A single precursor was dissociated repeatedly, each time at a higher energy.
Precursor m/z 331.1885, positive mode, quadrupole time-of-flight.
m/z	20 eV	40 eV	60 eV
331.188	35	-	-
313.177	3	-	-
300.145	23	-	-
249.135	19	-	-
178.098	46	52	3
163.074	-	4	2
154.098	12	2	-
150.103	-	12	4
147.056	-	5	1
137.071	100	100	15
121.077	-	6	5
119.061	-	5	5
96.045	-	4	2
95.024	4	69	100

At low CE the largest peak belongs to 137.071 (C7H9N2O+); by high CE, 95.024 (C4H3N2O+) is largest.
Anyone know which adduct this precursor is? [M+H]+. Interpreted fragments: 300.145 C15H18N5O2+, 249.135 C12H17N4O2+, 178.098 C9H12N3O+, 154.098 C7H12N3O+, 150.103 C8H12N3+, 137.071 C7H9N2O+, 95.024 C4H3N2O+. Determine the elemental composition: C16H22N6O2. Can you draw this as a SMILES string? CCCn1cc(C(=O)NC2CC(=O)N(C)C2c2ccnn2C)cn1.
